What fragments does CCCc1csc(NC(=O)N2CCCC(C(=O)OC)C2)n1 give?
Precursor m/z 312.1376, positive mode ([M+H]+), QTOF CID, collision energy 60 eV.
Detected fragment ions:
70.066:0.04 "C4H8N+", 82.066:0.05 "C5H8N+", 84.082:0.14 "C5H10N+", 99.027:0.03, 110.060:0.02 "C6H8NO+", 112.009:0.10 "C4H4N2S+", 112.076:0.02 "C6H10NO+", 126.996:0.07 "C4H3N2OS+", 138.996:0.03 "C5H3N2OS+", 140.005:1.00 "C5H4N2OS+", 142.087:0.08 "C7H12NO2+", 153.012:0.07 "C6H5N2OS+", 169.044:0.75 "C7H9N2OS+"
Collision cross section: 170.8
